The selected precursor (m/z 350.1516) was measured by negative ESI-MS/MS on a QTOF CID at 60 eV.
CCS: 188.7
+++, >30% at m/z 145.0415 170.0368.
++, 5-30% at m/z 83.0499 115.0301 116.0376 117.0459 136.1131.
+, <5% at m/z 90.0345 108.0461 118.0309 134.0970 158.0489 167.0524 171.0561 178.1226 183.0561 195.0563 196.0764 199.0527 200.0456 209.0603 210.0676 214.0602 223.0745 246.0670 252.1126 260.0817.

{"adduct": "[M-H]-", "neutral_mass": "351.1583", "precursor_ion": "C20H20N3O3-", "fragments": "178.1226 C11H16NO-, 170.0368 C9H4N3O-, 145.0415 C8H5N2O-, 136.1131 C9H14N-, 117.0459 C7H5N2-, 116.0376 C7H4N2-, 115.0301 C7H3N2-, 83.0499 C5H7O-", "formula": "C20H21N3O3", "rdbe": "12", "groups": "amide; benzene ring; furan", "smiles": "Cc1ccc(C2CCCCCN2C(=O)c2n[nH]c3ccccc3c2=O)o1"}
